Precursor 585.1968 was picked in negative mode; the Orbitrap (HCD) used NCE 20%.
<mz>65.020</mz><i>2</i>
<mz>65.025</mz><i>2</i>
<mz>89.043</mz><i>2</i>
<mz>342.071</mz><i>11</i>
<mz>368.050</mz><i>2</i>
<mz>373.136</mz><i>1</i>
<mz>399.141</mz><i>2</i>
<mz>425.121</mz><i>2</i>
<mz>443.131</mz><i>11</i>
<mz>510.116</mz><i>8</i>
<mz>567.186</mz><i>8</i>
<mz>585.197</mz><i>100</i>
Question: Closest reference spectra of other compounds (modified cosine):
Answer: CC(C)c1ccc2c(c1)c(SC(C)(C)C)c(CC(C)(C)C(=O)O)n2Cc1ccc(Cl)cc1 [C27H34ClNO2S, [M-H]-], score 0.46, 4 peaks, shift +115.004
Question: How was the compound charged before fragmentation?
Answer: [M-H]-
Question: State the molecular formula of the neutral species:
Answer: C34H35ClN2O3S
Question: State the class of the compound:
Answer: Quinolines and derivatives
Question: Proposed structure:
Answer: CC(C)(C)Sc1c(CC(C)(C)C(=O)O)n(Cc2ccc(Cl)cc2)c2ccc(OCc3ccc4ccccc4n3)cc12
Question: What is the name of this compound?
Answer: Quiflapon
